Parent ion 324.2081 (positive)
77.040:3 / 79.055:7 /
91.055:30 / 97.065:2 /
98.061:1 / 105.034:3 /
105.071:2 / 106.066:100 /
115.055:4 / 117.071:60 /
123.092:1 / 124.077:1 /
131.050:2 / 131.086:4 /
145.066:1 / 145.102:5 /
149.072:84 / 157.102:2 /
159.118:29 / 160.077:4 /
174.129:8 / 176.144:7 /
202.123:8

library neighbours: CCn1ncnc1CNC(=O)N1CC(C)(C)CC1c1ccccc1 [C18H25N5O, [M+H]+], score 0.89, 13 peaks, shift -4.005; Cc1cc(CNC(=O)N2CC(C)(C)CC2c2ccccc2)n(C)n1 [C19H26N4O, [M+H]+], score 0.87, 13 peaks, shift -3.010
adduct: [M+H]+
neutral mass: 323.1998
candidate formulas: C17H26FN3O2 (-0.3 ppm), C20H25N3O (+3.3 ppm), C14H27F2N3O3 (-3.8 ppm), C16H31ClFNO2 (-5.9 ppm); 14 CHNOPSFCl formulas within 10 ppm
formula: C20H25N3O
smiles: Cc1cccc(CNC(=O)N2CC(C)(C)CC2c2ccccc2)n1
instrument: Bruker timsTOF Pro 2
collision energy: 40 eV
ccs: 180.4
